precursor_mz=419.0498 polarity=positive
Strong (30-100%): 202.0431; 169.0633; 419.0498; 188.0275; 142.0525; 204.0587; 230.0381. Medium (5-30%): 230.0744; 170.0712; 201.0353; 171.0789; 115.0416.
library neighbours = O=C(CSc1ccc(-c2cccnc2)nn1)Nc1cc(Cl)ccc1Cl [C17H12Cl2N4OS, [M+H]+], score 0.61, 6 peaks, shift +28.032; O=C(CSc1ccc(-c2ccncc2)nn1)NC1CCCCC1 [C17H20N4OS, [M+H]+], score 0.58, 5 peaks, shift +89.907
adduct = [M+H]+
formula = C19H16Cl2N4OS
fragments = 230.0744 C12H12N3S+; 230.0381 C11H8N3OS+; 204.0587 C10H10N3S+; 202.0431 C10H8N3S+; 188.0275 C9H6N3S+; 170.0712 C10H8N3+; 169.0633 C10H7N3+; 142.0525 C9H6N2+
groups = amide, nitrile, thioether, benzene ring, pyridine, piperidine, aryl chloride
smiles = N#Cc1cc2c(nc1SCC(=O)Nc1cc(Cl)ccc1Cl)C1CCN2CC1
instrument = Orbitrap ID-X, MSn scans merged into one pseudo-MS2
collision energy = NCE 20/40/45/60 merged
